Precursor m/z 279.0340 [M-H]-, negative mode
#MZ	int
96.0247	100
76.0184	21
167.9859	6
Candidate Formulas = C13H10ClFN2O2 (-0.7 ppm), C8H7F3N4O4 (-2.4 ppm), C13H12O5S (+2.6 ppm), C7H10F5N2O2P (+4.5 ppm), C9H3F3N8 (-7.1 ppm); 50 CHNOPSFCl formulas within 10 ppm
Formula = C13H10ClFN2O2
Rdbe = 9
Smiles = COc1cc(NC(=O)c2ccncc2F)ccc1Cl
Instrument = Bruker timsTOF Pro 2
Collision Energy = 40 eV
Ccs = 171.4
